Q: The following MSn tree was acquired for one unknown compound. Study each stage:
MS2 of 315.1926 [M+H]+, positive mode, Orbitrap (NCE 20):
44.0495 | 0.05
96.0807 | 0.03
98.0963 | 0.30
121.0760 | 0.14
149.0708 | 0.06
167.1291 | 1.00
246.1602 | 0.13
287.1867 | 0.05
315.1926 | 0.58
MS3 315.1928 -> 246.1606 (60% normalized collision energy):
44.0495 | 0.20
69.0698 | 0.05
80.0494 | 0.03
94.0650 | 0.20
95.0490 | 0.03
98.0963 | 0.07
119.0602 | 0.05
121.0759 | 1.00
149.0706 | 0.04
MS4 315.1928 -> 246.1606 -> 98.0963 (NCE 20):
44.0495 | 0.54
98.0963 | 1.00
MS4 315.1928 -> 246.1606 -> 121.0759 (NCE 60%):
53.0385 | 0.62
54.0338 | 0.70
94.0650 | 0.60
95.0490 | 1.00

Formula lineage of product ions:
C16H23N6O+ -(C2H3N3)-> C14H20N3O+ -(C8H8N2O)-> C6H12N+
C16H23N6O+ -(C2H3N3)-> C14H20N3O+ -(C7H11NO)-> C7H9N2+
FORMULA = C16H22N6O
SMILES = O=C(C1CCc2cn[nH]c2C1)N1CCCC(Cn2ccnn2)C1
